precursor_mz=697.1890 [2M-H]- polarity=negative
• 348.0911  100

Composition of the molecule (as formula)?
C17H19NO5S
Parent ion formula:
C34H37N2O10S2-
Which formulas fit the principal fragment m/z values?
348.0911 C17H18NO5S-
Instrument:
Bruker timsTOF Pro 2
Energy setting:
20 eV
Collision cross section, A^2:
247.1
